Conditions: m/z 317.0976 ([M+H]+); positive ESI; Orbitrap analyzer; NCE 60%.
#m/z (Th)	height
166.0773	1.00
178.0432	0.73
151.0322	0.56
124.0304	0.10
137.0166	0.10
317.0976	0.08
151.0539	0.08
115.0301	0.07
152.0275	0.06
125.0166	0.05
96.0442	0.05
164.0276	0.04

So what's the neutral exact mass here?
316.0906
Neutral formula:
C14H13FN6S
Q: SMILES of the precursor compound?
Fc1cnc(N2CCN(c3nc4cnccc4s3)CC2)nc1
